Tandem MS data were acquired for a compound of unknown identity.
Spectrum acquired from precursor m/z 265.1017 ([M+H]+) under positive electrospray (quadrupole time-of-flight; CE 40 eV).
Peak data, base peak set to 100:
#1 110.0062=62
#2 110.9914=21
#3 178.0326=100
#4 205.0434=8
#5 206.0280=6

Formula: C13H16N2O2S
Smiles: C(=O)(Cc1nc(-c2ccsc2)oc1C)NC(C)C
Name: 2-[5-methyl-2-(thiophen-3-yl)-1,3-oxazol-4-yl]-N-(propan-2-yl)acetamide
